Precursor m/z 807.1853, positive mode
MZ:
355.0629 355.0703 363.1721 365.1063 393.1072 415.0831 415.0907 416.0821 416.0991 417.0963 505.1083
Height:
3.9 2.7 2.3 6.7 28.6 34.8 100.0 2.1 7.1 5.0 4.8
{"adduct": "[2M+Na]+", "neutral_mass": "392.0984", "formula": "C19H15F3N2O4", "instrument": "Bruker timsTOF Pro 2", "collision_energy": "40 eV", "ccs": "262.2"}
